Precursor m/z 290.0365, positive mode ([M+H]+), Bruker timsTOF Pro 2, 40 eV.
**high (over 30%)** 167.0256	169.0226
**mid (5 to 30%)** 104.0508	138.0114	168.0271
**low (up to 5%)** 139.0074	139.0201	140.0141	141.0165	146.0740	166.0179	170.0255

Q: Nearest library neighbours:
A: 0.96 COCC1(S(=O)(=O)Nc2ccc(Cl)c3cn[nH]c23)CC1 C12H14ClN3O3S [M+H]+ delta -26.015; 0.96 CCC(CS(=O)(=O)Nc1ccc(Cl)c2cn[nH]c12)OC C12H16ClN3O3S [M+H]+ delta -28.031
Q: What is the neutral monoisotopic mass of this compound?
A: 289.0288
Q: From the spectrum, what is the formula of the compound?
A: C10H12ClN3O3S
Q: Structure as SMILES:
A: S(=O)(=O)(CCOC)Nc1ccc(Cl)c2cn[nH]c12
